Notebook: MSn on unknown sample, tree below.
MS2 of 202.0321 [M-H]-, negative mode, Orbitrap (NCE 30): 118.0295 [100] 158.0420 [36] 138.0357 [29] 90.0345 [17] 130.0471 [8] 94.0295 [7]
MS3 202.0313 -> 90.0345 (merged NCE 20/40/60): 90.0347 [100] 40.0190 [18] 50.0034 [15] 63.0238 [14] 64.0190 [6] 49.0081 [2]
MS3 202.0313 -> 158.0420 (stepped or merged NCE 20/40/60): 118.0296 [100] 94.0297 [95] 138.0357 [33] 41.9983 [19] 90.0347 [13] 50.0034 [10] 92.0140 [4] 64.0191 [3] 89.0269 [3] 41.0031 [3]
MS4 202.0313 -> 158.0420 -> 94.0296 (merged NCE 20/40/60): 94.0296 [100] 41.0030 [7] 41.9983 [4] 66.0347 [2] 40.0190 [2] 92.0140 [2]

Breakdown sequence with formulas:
C8H6F2NO3- -(C2H2F2O3)-> C6H4N-
C8H6F2NO3- -(CO2)-> C7H6F2NO- -(C2H2F2)-> C5H4NO-
- Determine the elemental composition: C8H7F2NO3
- Proposed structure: FC(F)Cn1ccc(C(=O)O)cc1=O
